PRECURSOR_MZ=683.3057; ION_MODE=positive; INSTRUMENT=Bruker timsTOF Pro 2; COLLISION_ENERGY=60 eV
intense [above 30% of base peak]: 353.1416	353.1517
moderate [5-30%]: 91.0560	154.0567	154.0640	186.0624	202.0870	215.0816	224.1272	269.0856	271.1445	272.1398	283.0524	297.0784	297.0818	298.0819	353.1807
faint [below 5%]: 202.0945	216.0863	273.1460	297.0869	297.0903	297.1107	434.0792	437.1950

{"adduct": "[2M+Na]+", "formula": "C18H22N2O4", "fragments": "297.0869 C16H13N2O4+; 271.1445 C16H19N2O2+; 215.0816 C12H11N2O2+; 91.0560 C7H7+", "rdbe": "9", "smiles": "CCC(C)c1cc(C(=O)NC(Cc2ccccc2)C(=O)OC)on1"}
